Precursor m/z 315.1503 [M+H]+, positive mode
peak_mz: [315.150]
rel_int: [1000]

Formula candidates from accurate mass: C18H19FN2O2 (-0.1 ppm), C11H27N2O4PS (+0.3 ppm), C20H23ClO (-2.3 ppm), C15H20F2N2O3 (-3.7 ppm), C14H28Cl2O3 (+4.7 ppm); 20 CHNOPSFCl formulas within 5 ppm. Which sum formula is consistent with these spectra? C18H19FN2O2. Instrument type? Orbitrap ID-X. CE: NCE 20.
